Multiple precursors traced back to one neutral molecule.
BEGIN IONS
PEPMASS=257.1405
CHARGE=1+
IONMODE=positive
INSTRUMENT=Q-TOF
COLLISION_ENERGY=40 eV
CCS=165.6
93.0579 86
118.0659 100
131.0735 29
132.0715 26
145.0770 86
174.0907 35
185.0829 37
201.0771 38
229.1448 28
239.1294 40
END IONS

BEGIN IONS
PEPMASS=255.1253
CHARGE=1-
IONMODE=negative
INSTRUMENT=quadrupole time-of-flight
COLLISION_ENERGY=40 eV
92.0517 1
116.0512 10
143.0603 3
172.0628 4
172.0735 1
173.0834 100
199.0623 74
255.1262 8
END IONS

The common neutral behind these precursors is 256.1332 from 257.1405 as [M+H]+; 256.1326 from 255.1253 as [M-H]-.
1. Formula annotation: C14H16N4O
2. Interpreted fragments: from the [M-H]- precursor, 199.0623 C10H7N4O-; 173.0834 C9H9N4-; 143.0603 C9H7N2-
3. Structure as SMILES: Cc1cc(-c2cc(NC(=O)C3(C)CC3)[nH]n2)ccn1
4. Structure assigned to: 1-methyl-N-[3-(2-methylpyridin-4-yl)-1H-pyrazol-5-yl]cyclopropane-1-carboxamide
